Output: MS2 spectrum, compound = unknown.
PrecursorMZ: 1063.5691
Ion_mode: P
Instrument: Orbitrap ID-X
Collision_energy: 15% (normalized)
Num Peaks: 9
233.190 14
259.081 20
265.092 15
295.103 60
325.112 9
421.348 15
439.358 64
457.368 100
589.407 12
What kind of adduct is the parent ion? [M+H]+
Best-fit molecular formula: C52H86O22
Assigned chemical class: Prenol lipids / Triterpenoids
2D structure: CC1(C)CCC23COC4(CCC5C6(C)CCC(OC7OCC(OC8OC(CO)C(O)C(O)C8OC8OCC(O)C(O)C8O)C(O)C7OC7OC(CO)C(O)C(O)C7O)C(C)(CO)C6CCC5(C)C4(C)CC2O)C3C1
Identity: desglucoanagalloside B
The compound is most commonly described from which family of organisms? Primulaceae
